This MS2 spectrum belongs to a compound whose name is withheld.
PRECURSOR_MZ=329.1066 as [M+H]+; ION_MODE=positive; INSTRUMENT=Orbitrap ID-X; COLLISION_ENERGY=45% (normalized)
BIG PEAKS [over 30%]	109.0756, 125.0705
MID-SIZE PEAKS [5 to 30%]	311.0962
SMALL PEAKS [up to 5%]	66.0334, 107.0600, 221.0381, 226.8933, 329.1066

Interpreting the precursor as [M+H]+ gives M = 329.1066 - 1.0073, i.e. 328.0993 Da.
formula_candidates=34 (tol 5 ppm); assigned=C16H16N4O2S; error=-0.2 ppm; rdbe=11
Sub-formulas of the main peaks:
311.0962 C16H15N4OS+, loss of water (H2O)
109.0756 C6H9N2+, loss of C10H8N2O2S
The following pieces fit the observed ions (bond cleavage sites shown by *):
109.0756 *c1nc(C)cc(C)n1
Result: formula C16H16N4O2S, SMILES CCOc1ccc2nc(NC(=O)c3nc(C)cc(C)n3)sc2c1
